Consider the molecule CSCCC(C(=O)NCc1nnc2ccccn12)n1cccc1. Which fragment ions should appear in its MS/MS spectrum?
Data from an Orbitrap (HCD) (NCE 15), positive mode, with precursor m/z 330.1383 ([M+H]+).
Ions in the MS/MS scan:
106.065 4
132.055 8
149.082 22
154.068 5
330.138 100
